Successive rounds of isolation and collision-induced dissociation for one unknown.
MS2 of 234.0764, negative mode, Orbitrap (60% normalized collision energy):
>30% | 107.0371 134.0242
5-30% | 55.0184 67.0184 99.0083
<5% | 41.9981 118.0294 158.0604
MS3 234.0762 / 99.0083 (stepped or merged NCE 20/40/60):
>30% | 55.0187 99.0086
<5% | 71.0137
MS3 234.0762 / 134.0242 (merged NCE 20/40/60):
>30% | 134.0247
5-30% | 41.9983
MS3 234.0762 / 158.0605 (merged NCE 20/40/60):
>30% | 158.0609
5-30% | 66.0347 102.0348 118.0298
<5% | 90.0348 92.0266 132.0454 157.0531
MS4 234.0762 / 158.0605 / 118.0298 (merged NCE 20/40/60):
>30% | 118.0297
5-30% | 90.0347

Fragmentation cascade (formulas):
C12H12NO4-, minus C8H9NO gives C4H3O3-
C12H12NO4-, minus C5H8O2 gives C7H4NO2-
C12H12NO4-, minus C2H4O3 gives C10H8NO-, minus C3H4 gives C7H4NO-
1. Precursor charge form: [M-H]-
2. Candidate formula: C12H13NO4
3. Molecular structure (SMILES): COc1ccccc1N1CC(C(=O)O)CC1=O
